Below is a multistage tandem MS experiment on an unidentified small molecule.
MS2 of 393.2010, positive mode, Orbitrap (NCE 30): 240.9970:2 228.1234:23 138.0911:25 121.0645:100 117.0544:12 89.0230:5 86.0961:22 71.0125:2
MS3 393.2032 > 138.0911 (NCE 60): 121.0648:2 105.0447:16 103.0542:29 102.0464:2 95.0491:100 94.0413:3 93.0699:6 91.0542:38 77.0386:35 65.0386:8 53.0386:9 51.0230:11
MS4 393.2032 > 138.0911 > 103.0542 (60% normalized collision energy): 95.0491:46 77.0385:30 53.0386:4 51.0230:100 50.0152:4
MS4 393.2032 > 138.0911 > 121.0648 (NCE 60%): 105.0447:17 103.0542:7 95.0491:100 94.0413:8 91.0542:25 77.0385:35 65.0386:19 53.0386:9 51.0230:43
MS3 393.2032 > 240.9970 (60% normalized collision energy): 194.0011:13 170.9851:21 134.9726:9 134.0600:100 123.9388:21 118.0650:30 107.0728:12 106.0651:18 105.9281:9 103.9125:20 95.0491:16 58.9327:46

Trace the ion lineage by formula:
C20H29N2O6+ -(C12H17NO5)-> C8H12NO+ -(H5NO)-> C8H7+
C20H29N2O6+ -(C12H17NO5)-> C8H12NO+ -(H3N)-> C8H9O+
adduct	[M+H]+
formula	C20H28N2O6
smiles	CCOC(=O)C1OC1C(=O)NC(CC(C)C)C(=O)NCCc1ccc(O)cc1
name	JPM-OEt
